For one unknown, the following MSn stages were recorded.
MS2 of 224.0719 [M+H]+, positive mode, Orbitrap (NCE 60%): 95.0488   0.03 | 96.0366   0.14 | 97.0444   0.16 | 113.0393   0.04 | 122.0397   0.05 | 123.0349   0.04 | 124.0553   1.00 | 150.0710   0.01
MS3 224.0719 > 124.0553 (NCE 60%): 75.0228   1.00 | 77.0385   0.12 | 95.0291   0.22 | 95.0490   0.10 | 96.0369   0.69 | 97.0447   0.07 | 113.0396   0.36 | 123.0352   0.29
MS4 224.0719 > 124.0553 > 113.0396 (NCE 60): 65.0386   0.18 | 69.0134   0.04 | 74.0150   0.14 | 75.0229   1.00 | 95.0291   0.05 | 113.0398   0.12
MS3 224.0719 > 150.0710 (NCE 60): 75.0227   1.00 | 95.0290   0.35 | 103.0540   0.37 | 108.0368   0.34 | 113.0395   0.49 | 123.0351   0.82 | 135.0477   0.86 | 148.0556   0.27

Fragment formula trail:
C11H11FNO3+ -(C4H4O3)-> C7H7FN+
C11H11FNO3+ -(C2H2O3)-> C9H9FN+
FORMULA	C11H10FNO3
SMILES	O=C(O)C1CC(=O)N(c2ccc(F)cc2)C1
